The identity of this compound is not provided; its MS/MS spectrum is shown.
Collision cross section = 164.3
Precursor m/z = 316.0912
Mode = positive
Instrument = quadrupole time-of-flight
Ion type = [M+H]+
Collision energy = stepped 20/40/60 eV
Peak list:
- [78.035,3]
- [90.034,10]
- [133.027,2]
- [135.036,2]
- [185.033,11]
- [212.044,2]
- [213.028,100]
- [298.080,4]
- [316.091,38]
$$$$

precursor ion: C13H13F3N3O3+
neutral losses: H2O (water) to 298.080
formula: C13H12F3N3O3
rdbe: 8
name: rac-N-[(3R,4R)-4-hydroxyoxolan-3-yl]-3-(trifluoromethyl)imidazo[1,5-a]pyridine-1-carboxamide
smiles: O=C(NC1COCC1O)c1nc(C(F)(F)F)n2ccccc12
